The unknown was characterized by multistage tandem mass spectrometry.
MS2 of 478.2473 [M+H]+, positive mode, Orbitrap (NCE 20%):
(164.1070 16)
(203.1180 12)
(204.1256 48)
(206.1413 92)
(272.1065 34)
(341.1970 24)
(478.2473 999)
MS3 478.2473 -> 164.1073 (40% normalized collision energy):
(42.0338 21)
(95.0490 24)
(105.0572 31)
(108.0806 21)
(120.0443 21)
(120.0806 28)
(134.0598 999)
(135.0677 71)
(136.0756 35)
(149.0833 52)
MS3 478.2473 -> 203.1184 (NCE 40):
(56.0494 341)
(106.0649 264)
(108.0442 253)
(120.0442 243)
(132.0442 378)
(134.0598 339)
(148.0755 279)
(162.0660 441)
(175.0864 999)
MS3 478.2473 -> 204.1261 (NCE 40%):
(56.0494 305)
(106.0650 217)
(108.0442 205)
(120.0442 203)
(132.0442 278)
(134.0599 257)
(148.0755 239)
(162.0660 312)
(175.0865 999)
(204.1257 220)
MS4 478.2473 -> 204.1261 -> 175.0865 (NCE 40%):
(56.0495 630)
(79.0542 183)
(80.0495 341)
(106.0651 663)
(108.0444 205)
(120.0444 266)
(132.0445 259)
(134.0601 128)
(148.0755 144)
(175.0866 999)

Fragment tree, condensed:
C23H36N5O4S+ -(C13H22N4O3S)-> C10H14NO+
C23H36N5O4S+ -(C11H21N3O3S)-> C12H15N2O+
C23H36N5O4S+ -(C11H20N3O3S)-> C12H16N2O+ -(C2H5)-> C10H11N2O+
Question: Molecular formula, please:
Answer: C23H35N5O4S
Question: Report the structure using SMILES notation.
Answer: n1c(S(=O)(=O)N2CCN(c3ccccc3OCC)CC2)c(C(=O)NCCCC)cn1CCC
